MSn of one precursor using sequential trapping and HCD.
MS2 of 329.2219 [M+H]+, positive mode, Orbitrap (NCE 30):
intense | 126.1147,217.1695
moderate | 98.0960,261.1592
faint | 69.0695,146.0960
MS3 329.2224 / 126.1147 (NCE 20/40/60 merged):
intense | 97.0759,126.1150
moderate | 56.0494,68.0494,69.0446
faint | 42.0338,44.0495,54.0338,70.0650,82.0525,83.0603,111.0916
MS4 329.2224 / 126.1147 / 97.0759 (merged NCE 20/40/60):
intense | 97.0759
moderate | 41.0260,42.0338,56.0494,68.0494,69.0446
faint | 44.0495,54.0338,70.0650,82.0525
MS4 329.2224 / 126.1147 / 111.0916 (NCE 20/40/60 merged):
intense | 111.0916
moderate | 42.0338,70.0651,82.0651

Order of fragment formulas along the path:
C20H29N2O2+, minus C13H15O2 gives C7H14N2+, minus C2H5 gives C5H9N2+
C20H29N2O2+, minus C13H15O2 gives C7H14N2+, minus CH3 gives C6H11N2+
Elemental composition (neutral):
C20H28N2O2
SMILES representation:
O=C(OC1CCCC1)N1CCN(C2CC2)CC1Cc1ccccc1
